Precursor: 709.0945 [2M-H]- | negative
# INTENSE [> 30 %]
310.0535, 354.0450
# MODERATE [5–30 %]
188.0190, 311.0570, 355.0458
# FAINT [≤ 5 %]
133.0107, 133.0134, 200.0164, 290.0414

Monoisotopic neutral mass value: 355.0501
Predicted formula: C13H13F4NO4S
Contained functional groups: carboxylic acid, sulfonamide, benzene ring, pyrrolidine, trifluoromethyl, aryl fluoride
Proposed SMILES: Cc1cccc(S(=O)(=O)N2CC(C(=O)O)C(C(F)(F)F)C2)c1F
Instrument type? Bruker timsTOF Pro 2
Energy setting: 40 eV
Collision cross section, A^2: 224.3
